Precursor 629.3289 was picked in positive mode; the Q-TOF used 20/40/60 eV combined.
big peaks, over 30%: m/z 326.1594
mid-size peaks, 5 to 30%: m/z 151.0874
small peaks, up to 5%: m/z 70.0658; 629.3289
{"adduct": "[2M+Na]+", "formula": "C15H21N5O2", "fragments": "326.1594 C15H21N5NaO2+; 151.0874 C8H11N2O+", "diagnostic_ions": "70.0658 = pyrrolinium (proline/pyrrolidine immonium)", "groups": "amide, pyrrolidine, pyrazole", "smiles": "c1cn(C(C)C)nc1CC(=O)N1CCCC1c1noc(C)n1"}
